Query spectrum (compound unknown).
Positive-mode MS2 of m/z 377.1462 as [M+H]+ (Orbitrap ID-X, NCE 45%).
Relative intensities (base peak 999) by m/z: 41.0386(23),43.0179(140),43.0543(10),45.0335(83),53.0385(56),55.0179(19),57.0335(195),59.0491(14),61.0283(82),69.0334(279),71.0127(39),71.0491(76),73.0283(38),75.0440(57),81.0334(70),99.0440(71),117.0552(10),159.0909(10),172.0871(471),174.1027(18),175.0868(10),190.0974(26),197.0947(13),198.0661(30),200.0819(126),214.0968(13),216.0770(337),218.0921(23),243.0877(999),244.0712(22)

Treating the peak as [M+H]+ leaves a neutral of 377.1462 - 1.0073 = 376.1389 Da.
Taking C17H20N4O6 from the 56 candidates at 5 ppm (+1.7 ppm error, RDBE 10).
Taking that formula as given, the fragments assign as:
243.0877 C12H11N4O2+, loss of C5H10O4
69.0334 C4H5O+, loss of C13H16N4O5
57.0335 C3H5O+, loss of C14H16N4O5
45.0335 C2H5O+, loss of C15H16N4O5
43.0179 C2H3O+, loss of C15H18N4O5
Fragment-to-structure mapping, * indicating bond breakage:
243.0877 *n1c2nc(=O)[nH]c(=O)c-2nc2cc(C)c(C)cc21
Identified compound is riboflavin; C17H20N4O6; Cc1cc2nc3c(=O)[nH]c(=O)nc-3n(CC(O)C(O)C(O)CO)c2cc1C
Biosynthetic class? Alkaloids; Pseudoalkaloids; pteridine alkaloids
